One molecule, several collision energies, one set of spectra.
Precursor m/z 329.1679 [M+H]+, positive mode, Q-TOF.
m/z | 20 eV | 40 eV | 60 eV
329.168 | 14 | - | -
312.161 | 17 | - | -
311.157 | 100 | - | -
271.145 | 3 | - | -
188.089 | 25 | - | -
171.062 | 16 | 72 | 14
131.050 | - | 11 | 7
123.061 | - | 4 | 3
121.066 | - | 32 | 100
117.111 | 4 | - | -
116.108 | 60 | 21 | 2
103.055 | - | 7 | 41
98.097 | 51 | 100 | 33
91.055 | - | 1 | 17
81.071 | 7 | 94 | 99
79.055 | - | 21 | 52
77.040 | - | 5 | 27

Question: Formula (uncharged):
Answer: C16H22F2N2O3
Question: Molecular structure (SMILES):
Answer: O=C(NCCc1ccc(OC(F)F)cc1)NCC1CCCC1O
